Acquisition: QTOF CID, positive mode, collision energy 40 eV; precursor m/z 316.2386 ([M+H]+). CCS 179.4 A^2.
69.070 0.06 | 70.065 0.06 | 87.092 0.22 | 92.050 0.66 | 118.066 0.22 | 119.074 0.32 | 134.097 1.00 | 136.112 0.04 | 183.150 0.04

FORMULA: C19H29N3O
FRAGMENTS: 134.097 C9H12N+; 119.074 C8H9N+; 92.050 C6H6N+
SMILES: CCCC(NC1CCN(C(=O)C2CCCC2)C1)c1cccnc1
